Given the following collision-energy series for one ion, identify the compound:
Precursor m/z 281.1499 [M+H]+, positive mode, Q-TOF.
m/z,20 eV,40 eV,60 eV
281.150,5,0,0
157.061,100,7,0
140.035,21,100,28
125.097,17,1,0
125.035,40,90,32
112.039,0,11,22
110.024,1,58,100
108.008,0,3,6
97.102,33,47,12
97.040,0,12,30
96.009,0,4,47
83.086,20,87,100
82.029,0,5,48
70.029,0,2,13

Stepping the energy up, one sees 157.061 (C6H9N2O3+) lose its lead to 83.086 (C6H11+).
FORMULA	C14H20N2O4
SMILES	COC(=O)c1ncoc1CNC(=O)CC1(C)CCCC1
NAME	methyl 5-{[2-(1-methylcyclopentyl)acetamido]methyl}-1,3-oxazole-4-carboxylate
